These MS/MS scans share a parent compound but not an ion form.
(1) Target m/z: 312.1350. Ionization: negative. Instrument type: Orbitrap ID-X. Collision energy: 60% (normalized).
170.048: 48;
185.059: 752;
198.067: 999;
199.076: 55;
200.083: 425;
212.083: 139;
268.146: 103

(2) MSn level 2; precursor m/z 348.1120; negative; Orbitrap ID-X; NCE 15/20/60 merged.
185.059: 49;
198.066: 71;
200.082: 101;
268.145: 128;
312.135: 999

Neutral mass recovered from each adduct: 313.1423 from 312.1350 as [M-H]-; 313.1426 from 348.1120 as [M+Cl]-.
Which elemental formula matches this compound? C17H19N3O3. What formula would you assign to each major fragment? from the [M-H]- precursor, 268.146 C16H18N3O-; 212.083 C12H10N3O-; 200.083 C11H10N3O-; 198.067 C11H8N3O-; 185.059 C10H7N3O-. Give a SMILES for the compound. COc1ccc(-c2cc(N3CCCC(C(=O)O)C3)ncn2)cc1.
